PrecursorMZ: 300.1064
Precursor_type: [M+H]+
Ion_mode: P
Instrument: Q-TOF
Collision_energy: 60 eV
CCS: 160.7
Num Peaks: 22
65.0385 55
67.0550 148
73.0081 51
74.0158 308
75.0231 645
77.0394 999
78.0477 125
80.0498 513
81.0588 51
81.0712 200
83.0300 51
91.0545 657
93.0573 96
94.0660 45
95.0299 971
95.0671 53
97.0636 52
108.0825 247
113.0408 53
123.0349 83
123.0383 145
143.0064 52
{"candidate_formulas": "C14H18FNO3S (-0.1 ppm), C10H17F3N3O2P (-6.4 ppm), C11H20Cl2FN3O (+7.9 ppm), C12H15F2N5S (-8.4 ppm); 34 CHNOPSFCl formulas within 10 ppm", "formula": "C14H18FNO3S", "fragments": "123.0349 C3H9NO2S+; 95.0299 C6H4F+; 93.0573 C6H7N+; 91.0545 C7H7+; 81.0712 C6H9+; 80.0498 C5H6N+; 75.0231 C6H3+; 67.0550 C5H7+", "smiles": "COC1CC(NS(=O)(=O)c2ccccc2F)C12CCC2"}
